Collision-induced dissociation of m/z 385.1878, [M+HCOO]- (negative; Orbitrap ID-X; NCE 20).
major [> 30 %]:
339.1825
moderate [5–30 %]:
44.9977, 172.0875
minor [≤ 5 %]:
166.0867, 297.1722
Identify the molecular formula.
C19H24N4O2
What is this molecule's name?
1-acetamido-N-(5-methyl-1-phenyl-1H-pyrazol-3-yl)cyclohexane-1-carboxamide
Annotation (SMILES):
CC(=O)NC1(C(=O)Nc2cc(C)n(-c3ccccc3)n2)CCCCC1
